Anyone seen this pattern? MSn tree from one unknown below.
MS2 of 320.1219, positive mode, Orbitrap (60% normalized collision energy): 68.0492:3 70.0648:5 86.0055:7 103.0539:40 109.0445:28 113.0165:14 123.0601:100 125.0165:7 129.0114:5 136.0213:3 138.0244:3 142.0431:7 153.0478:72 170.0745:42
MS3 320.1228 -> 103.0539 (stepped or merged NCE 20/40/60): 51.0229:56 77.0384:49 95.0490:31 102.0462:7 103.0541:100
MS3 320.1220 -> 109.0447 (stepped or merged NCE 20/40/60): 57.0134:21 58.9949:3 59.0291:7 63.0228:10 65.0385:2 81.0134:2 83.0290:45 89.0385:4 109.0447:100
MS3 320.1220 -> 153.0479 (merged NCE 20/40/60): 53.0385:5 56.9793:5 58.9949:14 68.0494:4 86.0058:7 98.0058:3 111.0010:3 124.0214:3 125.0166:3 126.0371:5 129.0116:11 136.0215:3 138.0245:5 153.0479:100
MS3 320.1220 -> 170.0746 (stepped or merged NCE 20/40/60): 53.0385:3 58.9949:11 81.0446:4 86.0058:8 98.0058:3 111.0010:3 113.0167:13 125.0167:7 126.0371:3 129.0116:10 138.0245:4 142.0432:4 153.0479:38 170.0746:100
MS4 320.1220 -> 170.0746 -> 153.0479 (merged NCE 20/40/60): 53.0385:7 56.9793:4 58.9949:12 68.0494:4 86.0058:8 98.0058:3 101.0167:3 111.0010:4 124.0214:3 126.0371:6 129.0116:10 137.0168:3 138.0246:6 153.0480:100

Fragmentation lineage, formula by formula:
C16H19FN3OS+ -(C8H12FN3OS)-> C8H7+
C16H19FN3OS+ -(C9H13N3OS)-> C7H6F+
C16H19FN3OS+ -(C9H10FNO)-> C7H9N2S+
C16H19FN3OS+ -(C9H7FO)-> C7H12N3S+ -(H3N)-> C7H9N2S+
Question: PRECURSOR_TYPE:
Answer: [M+H]+
Question: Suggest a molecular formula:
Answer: C16H18FN3OS
Question: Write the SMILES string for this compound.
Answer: O=C(CCc1ccccc1F)NC1CCN(c2nccs2)C1
